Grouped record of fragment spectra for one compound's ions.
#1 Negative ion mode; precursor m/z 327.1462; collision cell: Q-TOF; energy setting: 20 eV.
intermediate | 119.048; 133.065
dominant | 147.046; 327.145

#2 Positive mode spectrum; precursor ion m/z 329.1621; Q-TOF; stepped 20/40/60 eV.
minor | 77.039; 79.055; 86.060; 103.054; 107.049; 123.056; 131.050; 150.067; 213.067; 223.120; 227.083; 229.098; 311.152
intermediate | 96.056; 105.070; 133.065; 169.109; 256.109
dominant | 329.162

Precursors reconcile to 328.1535 from 327.1462 as [M-H]-, 328.1548 from 329.1621 as [M+H]+.
formula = C17H20N4O3
fragments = from the [M-H]- precursor, 147.046 C9H7O2-, 133.065 C9H9O-, 119.048 C8H7O-
smiles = CN(C)C(=O)Cn1cc(NC(=O)C2COc3ccccc3C2)cn1
